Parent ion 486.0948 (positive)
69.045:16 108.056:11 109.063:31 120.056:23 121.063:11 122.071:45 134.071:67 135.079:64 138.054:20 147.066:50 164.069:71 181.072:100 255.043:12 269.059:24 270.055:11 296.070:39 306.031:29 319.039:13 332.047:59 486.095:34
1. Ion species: [M+H]+
2. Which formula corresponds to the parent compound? C20H17Cl2N9O2
3. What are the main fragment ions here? 181.072 C7H9N4O2+, 135.079 C7H9N3+, 134.071 C7H8N3+
4. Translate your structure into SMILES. Nc1nc(NCCNc2ncc(-n3ccnc3)c(-c3ccc(Cl)cc3Cl)n2)ccc1[N+](=O)[O-]
5. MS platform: Orbitrap ID-X
6. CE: stepped or merged NCE 20/45/60
